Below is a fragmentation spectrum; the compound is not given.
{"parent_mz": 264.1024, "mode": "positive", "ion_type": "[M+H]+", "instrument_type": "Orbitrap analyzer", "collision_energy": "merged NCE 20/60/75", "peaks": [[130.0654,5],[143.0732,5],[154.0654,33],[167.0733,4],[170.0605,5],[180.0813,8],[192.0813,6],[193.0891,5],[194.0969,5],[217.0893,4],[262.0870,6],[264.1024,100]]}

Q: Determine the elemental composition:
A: C17H13NO2
Q: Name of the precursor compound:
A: RV01
Q: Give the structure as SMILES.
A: Oc1cc(O)cc(C=Cc2ccnc3ccccc23)c1
